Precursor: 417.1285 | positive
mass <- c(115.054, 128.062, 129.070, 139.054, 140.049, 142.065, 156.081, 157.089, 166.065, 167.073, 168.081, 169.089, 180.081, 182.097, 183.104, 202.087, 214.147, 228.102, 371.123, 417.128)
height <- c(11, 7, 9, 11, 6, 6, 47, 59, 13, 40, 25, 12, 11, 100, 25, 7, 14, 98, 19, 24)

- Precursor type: [M+H]+
- what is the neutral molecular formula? C21H21FN2O4S
- Which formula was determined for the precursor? C21H22FN2O4S+
- Give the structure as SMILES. CN(C1CCc2c(CC(=O)O)c3ccccc3n2C1)S(=O)(=O)c1ccc(F)cc1
- Instrument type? Orbitrap ID-X, MSn scans merged into one pseudo-MS2
- CE: NCE 20/30/40/60 merged
